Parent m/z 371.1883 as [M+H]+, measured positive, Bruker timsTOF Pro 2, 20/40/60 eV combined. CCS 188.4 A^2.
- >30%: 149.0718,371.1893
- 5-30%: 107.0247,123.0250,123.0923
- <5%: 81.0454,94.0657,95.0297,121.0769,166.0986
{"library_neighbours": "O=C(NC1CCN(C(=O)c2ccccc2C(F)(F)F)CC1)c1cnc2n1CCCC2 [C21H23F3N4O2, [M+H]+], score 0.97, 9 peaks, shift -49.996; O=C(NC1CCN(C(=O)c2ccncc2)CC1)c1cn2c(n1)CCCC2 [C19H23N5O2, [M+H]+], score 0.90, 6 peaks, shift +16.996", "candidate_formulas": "C17H32F2O2S2 (-0.4 ppm), C20H23FN4O2 (+1.4 ppm), C18H22F4N4 (+8.0 ppm); 65 CHNOPSFCl formulas within 10 ppm", "formula": "C20H23FN4O2", "precursor_ion": "C20H24FN4O2+", "fragments": "123.0250 C7H4FO+", "rdbe": "11", "smiles": "O=C(NC1CCN(C(=O)c2ccccc2F)CC1)c1cnc2n1CCCC2"}
